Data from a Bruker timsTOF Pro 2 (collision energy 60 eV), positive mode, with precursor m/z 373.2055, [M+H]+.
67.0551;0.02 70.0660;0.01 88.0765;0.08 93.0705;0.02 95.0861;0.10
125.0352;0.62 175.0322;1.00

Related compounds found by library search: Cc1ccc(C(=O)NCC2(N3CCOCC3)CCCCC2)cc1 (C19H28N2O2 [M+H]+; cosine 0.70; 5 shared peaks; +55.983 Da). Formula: C17H26F2N4O3. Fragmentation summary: 175.0322 C6H5F2N2O2+, 95.0861 C7H11+, 88.0765 C4H10NO+. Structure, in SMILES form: Cn1nc(C(=O)NCC2(N3CCOCC3)CCCCC2)cc1OC(F)F. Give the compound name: 5-(difluoromethoxy)-1-methyl-N-{[1-(morpholin-4-yl)cyclohexyl]methyl}-1H-pyrazole-3-carboxamide.
